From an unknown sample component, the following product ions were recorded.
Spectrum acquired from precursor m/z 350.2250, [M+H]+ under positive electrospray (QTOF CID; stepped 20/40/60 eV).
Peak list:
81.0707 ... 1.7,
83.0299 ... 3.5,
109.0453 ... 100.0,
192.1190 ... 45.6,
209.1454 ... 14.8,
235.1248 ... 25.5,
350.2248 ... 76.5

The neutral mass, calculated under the [M+H]+ assumption, is 350.2250 - 1.0073 = 349.2177 Da.
With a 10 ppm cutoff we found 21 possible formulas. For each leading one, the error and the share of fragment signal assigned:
C12H28FN9S +1.4 ppm, 62%
C19H28FN3O2 +3.3 ppm, 99%
C14H26F3N7 -7.0 ppm, 62%
C12H25F2N9O +7.8 ppm, 75%
C24H28FN -8.2 ppm, 78%
For C19H28FN3O2, m/z 235.1248 corresponds to C13H16FN2O+; C24H28FN offers no such fragment.
Formula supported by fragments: C19H28FN3O2, +3.3 ppm, RDBE 7.
Peak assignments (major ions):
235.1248 C13H16FN2O+, loss of C6H13NO
209.1454 C12H18FN2+, loss of C7H11NO2
192.1190 C12H15FN+, loss of C7H14N2O2
109.0453 C7H6F+, loss of C12H23N3O2; fluorobenzyl
Annotated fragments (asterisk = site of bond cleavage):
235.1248 *C(=O)NC1CCN(Cc2ccccc2F)CC1
209.1454 *NC1CCN(Cc2ccccc2F)CC1
192.1190 *C1CCN(Cc2ccccc2F)CC1
109.0453 *Cc1ccccc1F
Best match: O=C(NC1CCC(O)CC1)NC1CCN(Cc2ccccc2F)CC1 [C19H28FN3O2]
